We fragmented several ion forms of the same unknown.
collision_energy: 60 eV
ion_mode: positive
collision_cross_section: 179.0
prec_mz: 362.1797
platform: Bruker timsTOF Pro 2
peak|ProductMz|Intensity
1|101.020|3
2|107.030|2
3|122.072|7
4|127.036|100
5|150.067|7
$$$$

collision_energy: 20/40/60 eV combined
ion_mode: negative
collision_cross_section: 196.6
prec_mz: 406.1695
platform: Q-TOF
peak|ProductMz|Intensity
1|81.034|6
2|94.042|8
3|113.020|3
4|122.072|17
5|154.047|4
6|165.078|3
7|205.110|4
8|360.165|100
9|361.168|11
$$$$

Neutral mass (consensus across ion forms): 361.1724 from 362.1797 as [M+H]+; 361.1713 from 406.1695 as [M+HCOO]-
formula: C18H21F2N5O
fragments: from the [M+HCOO]- precursor, 360.165 C18H20F2N5O-, 205.110 C10H13N4O-, 154.047 C8H6F2N-, 122.072 C6H8N3-, 81.034 C5H5O-
smiles: O=C(NCC1CN(Cc2ccc(F)c(F)c2)C1)C1CCc2nncn2C1
